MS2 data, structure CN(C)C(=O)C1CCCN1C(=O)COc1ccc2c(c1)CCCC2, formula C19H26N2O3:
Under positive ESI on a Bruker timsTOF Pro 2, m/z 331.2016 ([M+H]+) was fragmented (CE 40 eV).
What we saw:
strong (>30%): 131.0860 [C10H11+] 161.0967 [C11H13O+]
medium (5-30%): 91.0546 [C7H7+] 133.1016 [C10H13+] 230.1544 [C15H20NO+]
weak (<5%): 70.0654 [C4H8N+] 105.0700 [C8H9+] 116.0622 [C9H8+] 143.0854 [C11H11+] 159.0923
